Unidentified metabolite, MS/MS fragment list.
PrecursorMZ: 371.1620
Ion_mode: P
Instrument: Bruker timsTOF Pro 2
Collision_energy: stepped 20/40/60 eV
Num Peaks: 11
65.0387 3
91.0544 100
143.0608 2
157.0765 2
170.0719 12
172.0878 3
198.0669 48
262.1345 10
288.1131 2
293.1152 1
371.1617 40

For [M+H]+ the neutral molecule weighs 371.1620 - 1.0073 = 370.1547.
Elemental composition C21H18N6O (+1.4 ppm, RDBE 16), picked from 86 formulas within 10 ppm.
Interpretation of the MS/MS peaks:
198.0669 C11H8N3O+, loss of C10H11N3
172.0878 C10H10N3+, loss of C11H9N3O
170.0719 C10H8N3+, loss of C11H11N3O
91.0544 C7H7+, loss of C14H12N6O; benzyl/tropylium
Cleavage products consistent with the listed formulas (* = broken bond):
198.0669 *C(=O)c1ccc(Nc2ncccn2)cc1
172.0878 *Nc1cnn(Cc2ccccc2)c1
170.0719 *c1ccc(Nc2ncccn2)cc1
91.0544 *Cc1ccccc1
With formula C21H18N6O, the structure that explains the spectrum is O=C(Nc1cnn(Cc2ccccc2)c1)c1ccc(Nc2ncccn2)cc1.
A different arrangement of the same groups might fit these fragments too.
